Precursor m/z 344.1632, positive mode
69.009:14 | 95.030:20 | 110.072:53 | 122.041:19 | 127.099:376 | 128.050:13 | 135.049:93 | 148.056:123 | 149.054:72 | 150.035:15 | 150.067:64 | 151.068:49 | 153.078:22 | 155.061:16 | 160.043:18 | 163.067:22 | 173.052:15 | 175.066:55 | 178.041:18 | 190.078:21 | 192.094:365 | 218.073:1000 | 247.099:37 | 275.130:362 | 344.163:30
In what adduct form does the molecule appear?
[M+H]+
Empirical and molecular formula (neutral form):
C16H18FN7O
Q: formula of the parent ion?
C16H19FN7O+
Which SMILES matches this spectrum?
n1ccn(CCCNC(=O)Nc2cc(C)n(-c3cccc(F)c3)n2)n1
Instrument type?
Bruker timsTOF Pro 2
Energy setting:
stepped 20/40/60 eV
Collision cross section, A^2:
181.7
